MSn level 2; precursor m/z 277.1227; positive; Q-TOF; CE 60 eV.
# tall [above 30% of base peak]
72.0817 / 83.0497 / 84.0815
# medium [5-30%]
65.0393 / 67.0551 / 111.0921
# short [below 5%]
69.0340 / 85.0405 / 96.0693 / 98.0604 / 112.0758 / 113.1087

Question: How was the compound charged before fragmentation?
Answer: [M+H]+
Question: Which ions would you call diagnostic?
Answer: 72.0817 = valine immonium
Question: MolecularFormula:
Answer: C11H20N2O4S
Question: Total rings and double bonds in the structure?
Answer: 3
Question: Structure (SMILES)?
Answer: CC1(C)CNC(=O)C1NS(=O)(=O)CC1CCOC1
